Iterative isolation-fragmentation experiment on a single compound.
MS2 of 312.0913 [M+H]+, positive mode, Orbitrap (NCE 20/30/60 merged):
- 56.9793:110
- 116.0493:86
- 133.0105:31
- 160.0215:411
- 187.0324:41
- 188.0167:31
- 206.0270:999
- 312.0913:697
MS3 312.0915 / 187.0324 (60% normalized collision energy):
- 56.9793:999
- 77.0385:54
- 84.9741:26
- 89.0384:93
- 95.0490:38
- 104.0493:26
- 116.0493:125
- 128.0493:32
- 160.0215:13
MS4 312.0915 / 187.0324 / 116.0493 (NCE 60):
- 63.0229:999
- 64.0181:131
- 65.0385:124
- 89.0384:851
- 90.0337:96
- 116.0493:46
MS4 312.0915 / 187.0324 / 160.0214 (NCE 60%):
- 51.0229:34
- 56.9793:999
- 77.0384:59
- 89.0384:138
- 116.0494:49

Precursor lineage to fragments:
C15H14N5OS+, minus C5H7N3O gives C10H7N2S+, minus CHN gives C9H6NS+
{"formula": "C15H13N5OS", "smiles": "O=C(c1csc(-c2ccccc2)n1)N1CC(n2nccn2)C1"}
